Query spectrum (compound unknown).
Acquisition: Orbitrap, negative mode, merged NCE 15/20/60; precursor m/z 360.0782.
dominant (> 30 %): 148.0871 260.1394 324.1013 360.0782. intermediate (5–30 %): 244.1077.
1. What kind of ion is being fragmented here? [M+Cl]-
2. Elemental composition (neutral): C14H19N3O4S
3. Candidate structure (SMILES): CN1c2ccc(NC(=O)C3CCOCC3)cc2N(C)S1(=O)=O
